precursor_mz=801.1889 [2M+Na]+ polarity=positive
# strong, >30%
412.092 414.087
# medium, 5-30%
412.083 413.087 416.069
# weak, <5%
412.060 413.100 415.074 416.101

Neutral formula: C20H24BrNO2
MS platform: Bruker timsTOF Pro 2
Which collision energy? 60 eV
Collision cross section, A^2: 254.8
